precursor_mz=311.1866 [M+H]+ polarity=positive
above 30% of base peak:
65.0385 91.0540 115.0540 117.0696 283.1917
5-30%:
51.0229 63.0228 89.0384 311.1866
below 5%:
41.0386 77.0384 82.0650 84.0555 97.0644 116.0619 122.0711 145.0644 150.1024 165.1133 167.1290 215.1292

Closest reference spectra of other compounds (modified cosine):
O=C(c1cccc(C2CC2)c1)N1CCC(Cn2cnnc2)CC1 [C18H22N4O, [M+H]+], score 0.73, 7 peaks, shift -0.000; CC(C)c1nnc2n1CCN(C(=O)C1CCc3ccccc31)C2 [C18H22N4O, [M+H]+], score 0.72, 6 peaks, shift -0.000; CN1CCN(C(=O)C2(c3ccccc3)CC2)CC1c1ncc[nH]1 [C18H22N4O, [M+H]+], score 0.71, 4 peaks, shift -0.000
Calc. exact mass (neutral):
310.1794
Molecular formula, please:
C18H22N4O
Annotated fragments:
117.0696 C9H9+; 91.0540 C7H7+; 65.0385 C5H5+
Elucidated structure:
Cc1nc(C2CCN(C(=O)C3(c4ccccc4)CC3)CC2)n[nH]1
MS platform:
Orbitrap ID-X, MSn scans merged into one pseudo-MS2
CE:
NCE 20/30/40/60 merged
